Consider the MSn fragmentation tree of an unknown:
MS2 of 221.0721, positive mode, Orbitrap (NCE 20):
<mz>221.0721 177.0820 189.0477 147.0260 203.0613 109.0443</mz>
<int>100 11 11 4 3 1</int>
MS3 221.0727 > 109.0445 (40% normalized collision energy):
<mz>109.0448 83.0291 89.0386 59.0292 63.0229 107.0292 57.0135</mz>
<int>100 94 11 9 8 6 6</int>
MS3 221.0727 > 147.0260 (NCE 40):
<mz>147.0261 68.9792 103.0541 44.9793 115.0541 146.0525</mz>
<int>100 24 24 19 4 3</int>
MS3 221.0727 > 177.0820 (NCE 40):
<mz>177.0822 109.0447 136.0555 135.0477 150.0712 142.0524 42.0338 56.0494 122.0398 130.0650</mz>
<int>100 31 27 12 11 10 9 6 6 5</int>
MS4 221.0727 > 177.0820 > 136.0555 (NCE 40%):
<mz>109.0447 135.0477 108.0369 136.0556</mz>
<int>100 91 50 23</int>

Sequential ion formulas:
C11H10FN2O2+ -(CO2)-> C10H10FN2+ -(C2H3N)-> C8H7FN+
Adduct	[M+H]+
Formula	C11H9FN2O2
Smiles	c1(C)nn(-c2cccc(F)c2)cc1C(=O)O
